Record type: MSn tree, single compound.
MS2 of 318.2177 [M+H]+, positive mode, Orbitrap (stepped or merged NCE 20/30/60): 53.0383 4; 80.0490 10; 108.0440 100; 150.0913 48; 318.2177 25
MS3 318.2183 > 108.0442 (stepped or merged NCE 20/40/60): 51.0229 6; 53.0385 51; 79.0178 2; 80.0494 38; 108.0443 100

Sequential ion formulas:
C18H28N3O2+ -(C12H22N2O)-> C6H6NO+
FORMULA	C18H27N3O2
NAME	N-{1-[(6-PROPOXYPYRIDIN-3-YL)METHYL]PYRROLIDIN-3-YL}CYCLOBUTANECARBOXAMIDE
SMILES	CCCOc1ccc(CN2CCC(NC(=O)C3CCC3)C2)cn1
